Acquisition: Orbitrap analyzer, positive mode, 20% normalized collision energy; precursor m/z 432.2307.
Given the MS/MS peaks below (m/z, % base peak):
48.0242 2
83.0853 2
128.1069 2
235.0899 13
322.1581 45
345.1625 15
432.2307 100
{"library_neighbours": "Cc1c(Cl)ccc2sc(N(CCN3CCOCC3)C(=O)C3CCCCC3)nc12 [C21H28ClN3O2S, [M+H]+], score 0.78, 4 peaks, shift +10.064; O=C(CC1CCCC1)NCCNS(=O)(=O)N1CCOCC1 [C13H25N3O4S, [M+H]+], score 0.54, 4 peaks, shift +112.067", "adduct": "[M+H]+", "formula": "C23H33N3O3S", "neutral_losses": "C4H9NO (morpholine) to 345.1625", "groups": "amide; tertiary amine; benzene ring; morpholine; thiazole", "smiles": "C(C)Oc1cccc2sc(N(CCCN3CCOCC3)C(=O)C3CCCCC3)nc12"}
